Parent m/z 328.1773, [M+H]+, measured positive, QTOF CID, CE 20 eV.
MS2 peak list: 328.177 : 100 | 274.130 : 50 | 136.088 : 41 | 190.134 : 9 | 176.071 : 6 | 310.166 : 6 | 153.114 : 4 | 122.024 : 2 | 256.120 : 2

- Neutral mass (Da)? 327.1695
- What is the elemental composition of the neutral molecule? C17H21N5O2
- Key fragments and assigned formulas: 310.166 C17H20N5O+, 274.130 C13H16N5O2+, 176.071 C10H10NO2+, 153.114 C7H13N4+, 136.088 C7H10N3+
- In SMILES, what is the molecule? O=C(NCCc1nnc2n1CCC2)c1ccc(OCC2CC2)nc1
